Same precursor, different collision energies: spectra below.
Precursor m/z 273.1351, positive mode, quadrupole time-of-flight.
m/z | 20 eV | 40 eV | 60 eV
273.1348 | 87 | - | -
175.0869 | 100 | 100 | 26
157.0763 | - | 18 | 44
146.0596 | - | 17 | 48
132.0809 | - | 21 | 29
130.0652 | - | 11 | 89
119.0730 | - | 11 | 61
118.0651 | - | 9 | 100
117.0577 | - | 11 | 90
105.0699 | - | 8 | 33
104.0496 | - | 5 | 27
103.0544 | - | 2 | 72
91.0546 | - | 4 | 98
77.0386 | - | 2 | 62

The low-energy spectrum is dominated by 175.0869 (C10H11N2O+), the high-energy spectrum by 118.0651 (C8H8N+).
- Precursor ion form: [M+H]+
- Key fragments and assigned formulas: 175.0869 C10H11N2O+, 157.0763 C10H9N2+, 146.0596 C9H8NO+, 132.0809 C9H10N+, 130.0652 C9H8N+, 119.0730 C8H9N+, 118.0651 C8H8N+, 117.0577 C8H7N+
- Elemental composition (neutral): C14H16N4O2
- SMILES: CCc1noc(CNc2ccc3c(c2)CCNC3=O)n1
